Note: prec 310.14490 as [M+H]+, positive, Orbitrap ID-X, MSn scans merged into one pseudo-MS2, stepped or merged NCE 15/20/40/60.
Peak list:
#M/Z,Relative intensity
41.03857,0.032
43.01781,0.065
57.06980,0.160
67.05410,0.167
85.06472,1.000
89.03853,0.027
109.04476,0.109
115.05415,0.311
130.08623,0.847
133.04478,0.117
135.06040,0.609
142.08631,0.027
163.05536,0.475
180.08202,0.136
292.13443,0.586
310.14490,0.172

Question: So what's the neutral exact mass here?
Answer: 309.1376
Question: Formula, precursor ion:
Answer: C16H21FNO4+
Question: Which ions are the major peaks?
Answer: 135.06040 C9H8F+; 130.08623 C6H12NO2+; 85.06472 C5H9O+
Question: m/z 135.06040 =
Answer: C9H8F+
Question: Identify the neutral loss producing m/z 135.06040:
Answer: C7H13NO4
Question: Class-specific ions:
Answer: 109.04476 = fluorobenzyl; 57.06980 = butyl cation
Question: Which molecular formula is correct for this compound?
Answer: C16H20FNO4
Question: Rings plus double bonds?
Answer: 7
Question: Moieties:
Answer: carboxylic acid, amide, benzene ring, aryl fluoride
Question: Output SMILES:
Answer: O1CCCCC1C(=O)NCC(Cc1cccc(F)c1)C(=O)O
